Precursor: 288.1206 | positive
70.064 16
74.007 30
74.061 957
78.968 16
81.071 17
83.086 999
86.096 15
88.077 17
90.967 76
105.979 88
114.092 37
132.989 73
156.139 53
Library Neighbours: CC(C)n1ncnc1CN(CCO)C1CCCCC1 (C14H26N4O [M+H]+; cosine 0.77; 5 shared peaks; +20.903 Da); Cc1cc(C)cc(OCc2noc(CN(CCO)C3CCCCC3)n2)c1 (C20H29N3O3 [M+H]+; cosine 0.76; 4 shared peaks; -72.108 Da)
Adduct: [M+H]+
Formula: C12H21N3OS2
Fragments: 156.139 C9H18NO+, 132.989 C3H5N2S2+, 114.092 C6H12NO+, 83.086 C6H11+, 74.061 C3H8NO+
Smiles: CSc1nnc(CN(CCO)C2CCCCC2)s1
Instrument: Bruker timsTOF Pro 2
Collision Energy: 60 eV
Ccs: 169.0
